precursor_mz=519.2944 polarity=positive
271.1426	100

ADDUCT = [2M+Na]+
FORMULA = C14H20N2O2
FRAGMENTS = 271.1426 C14H20N2NaO2+
INSTRUMENT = Bruker timsTOF Pro 2
COLLISION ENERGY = 40 eV
CCS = 229.9
